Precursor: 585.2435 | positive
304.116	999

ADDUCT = [2M+Na]+
FORMULA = C14H19NO5
INSTRUMENT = Bruker timsTOF Pro 2
COLLISION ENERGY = stepped 20/40/60 eV
CCS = 235.7
